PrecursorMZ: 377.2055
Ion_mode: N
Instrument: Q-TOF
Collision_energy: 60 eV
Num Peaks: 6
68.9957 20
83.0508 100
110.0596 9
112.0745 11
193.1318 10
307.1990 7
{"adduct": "[M-H]-", "neutral_mass": "378.2130", "formula": "C18H29F3N2O3", "groups": "alcohol; urea; piperidine; trifluoromethyl", "smiles": "O=C(NC1CCOC2(CCCCC2)C1)N1CCCC(C(O)C(F)(F)F)C1", "name": "N-{1-oxaspiro[5.5]undecan-4-yl}-3-(2,2,2-trifluoro-1-hydroxyethyl)piperidine-1-carboxamide"}
